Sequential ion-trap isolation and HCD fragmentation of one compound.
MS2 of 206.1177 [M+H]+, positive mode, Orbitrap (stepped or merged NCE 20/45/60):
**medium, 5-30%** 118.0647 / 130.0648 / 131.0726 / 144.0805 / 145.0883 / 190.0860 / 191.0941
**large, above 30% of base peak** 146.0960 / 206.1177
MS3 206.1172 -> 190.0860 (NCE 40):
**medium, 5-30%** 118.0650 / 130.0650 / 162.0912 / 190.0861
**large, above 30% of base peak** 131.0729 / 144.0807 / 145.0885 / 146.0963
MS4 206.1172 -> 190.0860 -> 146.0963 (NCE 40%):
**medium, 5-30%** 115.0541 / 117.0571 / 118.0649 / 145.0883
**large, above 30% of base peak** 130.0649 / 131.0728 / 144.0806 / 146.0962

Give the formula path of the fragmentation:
C12H16NO2+ -(CH4)-> C11H12NO2+ -(CO2)-> C10H12N+
1. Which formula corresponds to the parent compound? C12H15NO2
2. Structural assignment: CN(C)c1ccc(C2(C(=O)O)CC2)cc1
